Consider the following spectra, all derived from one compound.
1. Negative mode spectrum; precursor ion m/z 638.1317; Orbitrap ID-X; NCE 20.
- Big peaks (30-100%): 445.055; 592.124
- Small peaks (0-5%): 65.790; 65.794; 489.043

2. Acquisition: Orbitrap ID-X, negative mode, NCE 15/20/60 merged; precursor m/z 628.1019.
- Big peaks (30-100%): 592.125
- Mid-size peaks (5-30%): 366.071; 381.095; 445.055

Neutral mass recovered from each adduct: 593.1335 from 638.1317 as [M+HCOO]-; 593.1325 from 628.1019 as [M+Cl]-.
formula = C34H27NO5S2
fragments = from the [M+Cl]- precursor, 592.125 C34H26NO5S2-, 381.095 C25H17O2S-
smiles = C1c2cc(C(=O)NCc3ccc(C)cc3)sc2-c2ccc(-c3ccccc3C(=O)c3ccc(OC)cc3)cc2S1(=O)=O
